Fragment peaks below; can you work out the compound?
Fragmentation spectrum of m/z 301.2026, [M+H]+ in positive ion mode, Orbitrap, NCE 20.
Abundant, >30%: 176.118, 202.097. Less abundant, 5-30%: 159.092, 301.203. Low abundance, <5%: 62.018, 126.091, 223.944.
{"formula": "C17H24N4O", "smiles": "Cc1ccc2c(c1)nc(CNC(=O)NCC1CCCC1)n2C"}
